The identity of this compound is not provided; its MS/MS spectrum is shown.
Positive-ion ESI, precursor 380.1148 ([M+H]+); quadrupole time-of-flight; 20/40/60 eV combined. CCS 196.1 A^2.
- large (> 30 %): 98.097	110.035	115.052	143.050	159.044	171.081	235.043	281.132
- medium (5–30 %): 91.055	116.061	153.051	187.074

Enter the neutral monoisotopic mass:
379.1090
Which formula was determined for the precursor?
C18H22NO6S+
Write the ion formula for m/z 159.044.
C10H7O2+
Mass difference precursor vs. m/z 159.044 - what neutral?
C8H15NO4S
Composition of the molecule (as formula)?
C18H21NO6S
functional_groups:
carboxylic acid; alcohol; aniline nitrogen; sulfonamide; benzene ring
Elucidated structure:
Cc1ccc(S(=O)(=O)Nc2ccc(C(=O)O)cc2OCCCO)c(C)c1
